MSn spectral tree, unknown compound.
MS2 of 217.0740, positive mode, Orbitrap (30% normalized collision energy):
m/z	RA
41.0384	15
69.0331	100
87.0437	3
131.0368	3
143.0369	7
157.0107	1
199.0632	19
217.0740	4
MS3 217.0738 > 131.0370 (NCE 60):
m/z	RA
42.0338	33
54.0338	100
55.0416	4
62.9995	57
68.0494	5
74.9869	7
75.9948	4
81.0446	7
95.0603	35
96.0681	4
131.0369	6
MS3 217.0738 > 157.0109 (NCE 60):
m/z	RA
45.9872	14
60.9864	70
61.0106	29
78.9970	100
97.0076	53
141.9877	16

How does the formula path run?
C9H14ClN2O2+ -(C4H6O2)-> C5H8ClN2+
1. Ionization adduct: [M+H]+
2. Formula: C9H13ClN2O2
3. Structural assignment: Cc1nn(CC(C)C(=O)O)c(C)c1Cl
4. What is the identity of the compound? 3-(4-chloro-3,5-dimethyl-1H-pyrazol-1-yl)-2-methylpropanoic acid
